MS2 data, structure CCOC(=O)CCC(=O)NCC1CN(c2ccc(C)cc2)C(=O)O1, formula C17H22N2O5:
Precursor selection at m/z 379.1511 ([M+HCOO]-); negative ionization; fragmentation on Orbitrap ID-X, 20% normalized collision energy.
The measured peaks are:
      m/z    height
  44.9979       100
 243.1144        62
 287.1046        30
